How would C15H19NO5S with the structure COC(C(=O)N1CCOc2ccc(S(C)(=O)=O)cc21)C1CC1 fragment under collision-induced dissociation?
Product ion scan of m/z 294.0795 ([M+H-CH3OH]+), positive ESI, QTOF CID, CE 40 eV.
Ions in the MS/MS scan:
High: m/z 101.0423	159.0687 [C10H9NO+]	172.0768 [C11H10NO+]	174.0560 [C10H8NO2+]	186.0924 [C12H12NO+]	187.0636 [C11H9NO2+]	187.0997 [C12H13NO+]	200.0713 [C12H10NO2+]	214.0867 [C13H12NO2+]	215.0945 [C13H13NO2+]
Mid: m/z 133.0525 [C8H7NO+]	144.0816	145.0655	186.0559 [C11H8NO2+]	212.0387 [C9H10NO3S+]	266.0484 [C12H12NO4S+]
CCS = 163.7
